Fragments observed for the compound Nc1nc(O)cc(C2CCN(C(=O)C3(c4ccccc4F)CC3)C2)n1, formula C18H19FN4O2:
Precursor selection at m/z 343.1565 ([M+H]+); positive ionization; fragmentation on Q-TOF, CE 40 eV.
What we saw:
135.061  100 = C9H8F+
133.046  10 = C9H6F+
115.055  18
109.045  6 = C7H6F+
Ion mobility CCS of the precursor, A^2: 174.8
